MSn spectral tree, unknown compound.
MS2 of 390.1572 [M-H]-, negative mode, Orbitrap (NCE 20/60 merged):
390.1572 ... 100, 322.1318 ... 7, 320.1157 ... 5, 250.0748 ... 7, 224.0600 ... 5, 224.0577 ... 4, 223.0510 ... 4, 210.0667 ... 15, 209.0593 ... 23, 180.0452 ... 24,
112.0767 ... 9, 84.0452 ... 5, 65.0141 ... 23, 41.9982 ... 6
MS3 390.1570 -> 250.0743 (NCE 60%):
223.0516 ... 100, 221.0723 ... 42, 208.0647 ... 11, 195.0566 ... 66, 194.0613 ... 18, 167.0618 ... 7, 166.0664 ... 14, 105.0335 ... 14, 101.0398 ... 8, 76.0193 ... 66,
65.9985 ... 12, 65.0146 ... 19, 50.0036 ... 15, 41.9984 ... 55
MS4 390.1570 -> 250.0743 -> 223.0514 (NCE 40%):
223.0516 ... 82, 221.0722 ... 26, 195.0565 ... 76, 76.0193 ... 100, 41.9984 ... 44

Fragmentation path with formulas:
C21H20N5O3- -(C8H12O2)-> C13H8N5O- -(C2H3)-> C11H5N5O-
Q: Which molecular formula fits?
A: C21H21N5O3
Q: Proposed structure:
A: O=C(c1cc2nc(-c3ccccc3)cc(=O)n2[nH]1)N1CCN(C(=O)C2CC2)CC1
